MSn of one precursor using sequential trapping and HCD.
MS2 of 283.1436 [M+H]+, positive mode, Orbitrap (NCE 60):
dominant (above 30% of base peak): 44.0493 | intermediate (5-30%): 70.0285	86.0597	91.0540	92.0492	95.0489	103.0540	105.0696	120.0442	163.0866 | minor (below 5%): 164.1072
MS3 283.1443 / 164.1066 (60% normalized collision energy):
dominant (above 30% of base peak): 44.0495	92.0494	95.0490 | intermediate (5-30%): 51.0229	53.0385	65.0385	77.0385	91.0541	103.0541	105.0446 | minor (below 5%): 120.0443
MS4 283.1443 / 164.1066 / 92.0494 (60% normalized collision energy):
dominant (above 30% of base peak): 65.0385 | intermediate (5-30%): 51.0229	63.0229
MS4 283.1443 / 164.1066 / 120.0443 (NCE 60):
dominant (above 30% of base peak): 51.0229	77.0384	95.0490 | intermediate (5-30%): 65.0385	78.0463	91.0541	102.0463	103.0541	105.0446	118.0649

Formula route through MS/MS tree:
C17H19N2O2+, minus C7H5NO gives C10H14NO+, minus C4H8O gives C6H6N+
C17H19N2O2+, minus C7H5NO gives C10H14NO+, minus C3H8 gives C7H6NO+
{"formula": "C17H18N2O2", "smiles": "O=C(Nc1ccccc1)N1CCOCC1c1ccccc1"}
